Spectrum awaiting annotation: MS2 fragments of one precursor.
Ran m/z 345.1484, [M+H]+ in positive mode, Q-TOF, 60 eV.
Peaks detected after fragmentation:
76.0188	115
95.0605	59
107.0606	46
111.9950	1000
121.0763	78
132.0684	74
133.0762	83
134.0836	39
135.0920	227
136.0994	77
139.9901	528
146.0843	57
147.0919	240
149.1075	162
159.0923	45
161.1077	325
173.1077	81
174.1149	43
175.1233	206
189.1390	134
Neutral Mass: 344.1404
Precursor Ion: C18H22ClN4O+
Fragments: 189.1390 C12H17N2+; 175.1233 C11H15N2+; 161.1077 C10H13N2+; 149.1075 C9H13N2+; 147.0919 C9H11N2+; 139.9901 C6H3ClNO+; 135.0920 C8H11N2+; 111.9950 C5H3ClN+
Formula: C18H21ClN4O
Rdbe: 10
Groups: amide; pyridine; piperidine; imidazole; aryl chloride
Smiles: n12c(cnc1C1CCCN(C(=O)c3cncc(Cl)c3)C1)CCCC2
Name: 3-chloro-5-(3-{5H,6H,7H,8H-imidazo[1,5-a]pyridin-3-yl}piperidine-1-carbonyl)pyridine
